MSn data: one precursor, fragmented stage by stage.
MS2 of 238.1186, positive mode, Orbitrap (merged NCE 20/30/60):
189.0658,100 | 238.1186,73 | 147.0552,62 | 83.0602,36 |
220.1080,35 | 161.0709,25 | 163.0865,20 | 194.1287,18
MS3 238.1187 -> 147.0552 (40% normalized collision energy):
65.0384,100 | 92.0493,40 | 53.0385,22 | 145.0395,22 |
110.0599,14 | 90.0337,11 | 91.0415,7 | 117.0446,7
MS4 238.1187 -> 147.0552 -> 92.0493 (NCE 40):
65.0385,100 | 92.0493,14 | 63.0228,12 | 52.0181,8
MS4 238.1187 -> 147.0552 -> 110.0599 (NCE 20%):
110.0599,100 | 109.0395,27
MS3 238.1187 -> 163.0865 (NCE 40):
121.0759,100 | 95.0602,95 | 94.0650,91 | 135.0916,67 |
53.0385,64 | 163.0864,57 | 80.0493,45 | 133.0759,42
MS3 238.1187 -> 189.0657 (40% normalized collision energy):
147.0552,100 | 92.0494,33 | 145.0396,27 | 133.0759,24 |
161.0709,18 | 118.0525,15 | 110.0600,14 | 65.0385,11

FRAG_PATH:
C11H16N3O3+ -(C3H9NO2)-> C8H7N2O+ -(C2HNO)-> C6H6N+
C11H16N3O3+ -(C2H5NO2)-> C9H11N2O+
C11H16N3O3+ -(CH7NO)-> C10H9N2O2+
- Ion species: [M+H]+
- Neutral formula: C11H15N3O3
- Structure, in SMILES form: CN1C(=O)CCC(C(=O)O)C1c1ccnn1C
